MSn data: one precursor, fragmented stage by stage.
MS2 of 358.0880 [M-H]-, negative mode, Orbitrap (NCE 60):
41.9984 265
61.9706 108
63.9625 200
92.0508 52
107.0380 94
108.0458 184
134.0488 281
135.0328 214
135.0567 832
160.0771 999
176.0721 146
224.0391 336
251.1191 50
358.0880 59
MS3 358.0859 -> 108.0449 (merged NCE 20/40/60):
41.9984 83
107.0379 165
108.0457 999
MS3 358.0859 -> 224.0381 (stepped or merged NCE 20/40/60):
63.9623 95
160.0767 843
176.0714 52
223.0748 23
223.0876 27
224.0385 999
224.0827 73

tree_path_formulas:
C17H16N3O4S- -(C11H10N2O3S)-> C6H6NO-
C17H16N3O4S- -(C7H6N2O)-> C10H10NO3S-
What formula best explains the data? C17H17N3O4S
Elucidated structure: O=C1CCCN1c1ccc(S(=O)(=O)Nc2cnc3c(c2)CCO3)cc1
